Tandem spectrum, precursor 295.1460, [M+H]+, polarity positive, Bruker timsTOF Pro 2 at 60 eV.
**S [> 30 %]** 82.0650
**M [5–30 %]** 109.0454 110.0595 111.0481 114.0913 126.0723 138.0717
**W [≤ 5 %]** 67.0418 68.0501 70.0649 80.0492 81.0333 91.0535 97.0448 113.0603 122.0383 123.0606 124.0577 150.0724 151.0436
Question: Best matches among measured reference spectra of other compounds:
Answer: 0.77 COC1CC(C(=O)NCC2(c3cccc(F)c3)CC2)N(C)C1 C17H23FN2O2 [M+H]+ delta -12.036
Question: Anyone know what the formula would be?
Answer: C15H19FN2O3
Question: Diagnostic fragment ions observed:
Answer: 109.0454 = fluorobenzyl
Question: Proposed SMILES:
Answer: COC(=O)C1(NCC(=O)Nc2ccc(C)c(F)c2)CCC1
